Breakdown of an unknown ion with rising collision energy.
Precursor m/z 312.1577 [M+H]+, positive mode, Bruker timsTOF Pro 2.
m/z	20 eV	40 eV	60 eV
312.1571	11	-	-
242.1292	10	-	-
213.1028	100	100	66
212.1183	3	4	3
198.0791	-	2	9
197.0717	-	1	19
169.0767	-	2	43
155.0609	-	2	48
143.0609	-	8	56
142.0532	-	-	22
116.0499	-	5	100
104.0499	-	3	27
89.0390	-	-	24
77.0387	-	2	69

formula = C15H17N7O
smiles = CC(C)c1cc(C(=O)NCc2nnn[nH]2)nn1-c1ccccc1
